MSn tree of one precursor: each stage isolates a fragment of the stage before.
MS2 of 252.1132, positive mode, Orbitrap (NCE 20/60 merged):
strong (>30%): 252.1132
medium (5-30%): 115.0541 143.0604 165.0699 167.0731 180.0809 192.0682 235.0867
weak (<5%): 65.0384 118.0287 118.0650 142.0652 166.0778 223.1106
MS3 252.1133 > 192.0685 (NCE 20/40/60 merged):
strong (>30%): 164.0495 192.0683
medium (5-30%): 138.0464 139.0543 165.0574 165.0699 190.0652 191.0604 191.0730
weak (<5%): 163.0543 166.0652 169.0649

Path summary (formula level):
C15H14N3O+ -(C2H6NO)-> C13H8N2+
{"adduct": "[M+H]+", "formula": "C15H13N3O", "smiles": "n1c(-c2ccc(C)cc2)cc(-c2ccco2)nc1N"}
